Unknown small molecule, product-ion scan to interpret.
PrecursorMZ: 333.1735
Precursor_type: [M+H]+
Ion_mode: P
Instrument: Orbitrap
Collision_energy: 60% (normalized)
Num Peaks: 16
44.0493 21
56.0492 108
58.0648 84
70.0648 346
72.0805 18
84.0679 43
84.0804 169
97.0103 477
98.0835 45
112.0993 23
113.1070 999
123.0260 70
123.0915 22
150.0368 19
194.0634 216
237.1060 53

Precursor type [M+H]+; M(neutral) = 333.1735 - 1.0073 = 332.1662 Da.
Entry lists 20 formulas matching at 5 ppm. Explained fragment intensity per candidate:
C10H21FN10S +2.1 ppm, 90%
C17H24N4OS -2.6 ppm, 98%
C9H26ClFN8S -3.5 ppm, 78%
A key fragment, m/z 194.0634, matches C10H12NOS+ derived from C17H24N4OS and has no counterpart in C10H21FN10S.
Record: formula C17H24N4OS; mass accuracy -2.6 ppm; RDBE 8; chosen by fragment support.
Major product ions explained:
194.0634 C10H12NOS+, loss of C7H13N3
113.1070 C6H13N2+, loss of C11H12N2OS
97.0103 C5H5S+, loss of C12H20N4O
84.0804 C5H10N+, loss of C12H15N3OS
70.0648 C4H8N+, loss of C13H17N3OS
58.0648 C3H8N+, loss of C14H17N3OS
56.0492 C3H6N+, loss of C14H19N3OS
Annotation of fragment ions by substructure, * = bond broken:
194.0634 *CCN(CC*)C(=O)Cc1cccs1
113.1070 *CCN1CCN(*)CC1
97.0103 *Cc1cccs1
All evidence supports C17H24N4OS with the connectivity Cc1cc(C)n(CCN2CCN(C(=O)Cc3cccs3)CC2)n1.
